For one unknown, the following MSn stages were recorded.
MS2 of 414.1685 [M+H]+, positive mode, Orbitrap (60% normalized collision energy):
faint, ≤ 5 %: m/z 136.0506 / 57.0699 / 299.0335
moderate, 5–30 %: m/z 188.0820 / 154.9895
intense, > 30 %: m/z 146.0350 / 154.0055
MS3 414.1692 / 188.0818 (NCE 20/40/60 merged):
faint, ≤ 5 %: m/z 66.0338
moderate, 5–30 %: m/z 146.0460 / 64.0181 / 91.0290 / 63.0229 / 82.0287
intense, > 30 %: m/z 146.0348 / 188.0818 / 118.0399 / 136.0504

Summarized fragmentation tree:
C21H25ClN5O2+, minus C11H15ClN2O gives C10H10N3O+
Formula: C21H24ClN5O2
Smiles: CC(C)CNC(=O)c1ccc(NC(=O)c2cnc3c(cnn3C(C)C)c2)cc1Cl
Name: N-{3-chloro-4-[(2-methylpropyl)carbamoyl]phenyl}-1-(propan-2-yl)-1H-pyrazolo[3,4-b]pyridine-5-carboxamide
